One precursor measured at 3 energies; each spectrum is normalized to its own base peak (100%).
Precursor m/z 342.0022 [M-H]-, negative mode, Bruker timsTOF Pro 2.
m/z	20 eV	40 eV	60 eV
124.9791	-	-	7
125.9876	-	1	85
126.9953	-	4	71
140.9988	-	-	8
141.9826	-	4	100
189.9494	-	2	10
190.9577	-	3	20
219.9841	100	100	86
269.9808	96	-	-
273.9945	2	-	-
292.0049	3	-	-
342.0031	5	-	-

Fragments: 269.9808 C8H7ClF2NO3S-, 219.9841 C7H7ClNO3S-, 190.9577 C6H4ClO3S-, 189.9494 C6H3ClO3S-, 126.9953 C6H4ClO-
Formula: C11H12ClF2NO5S
Name: 3-[N-methyl-5-chloro-2-(difluoromethoxy)benzenesulfonamido]propanoic acid
Smiles: CN(CCC(=O)O)S(=O)(=O)c1cc(Cl)ccc1OC(F)F
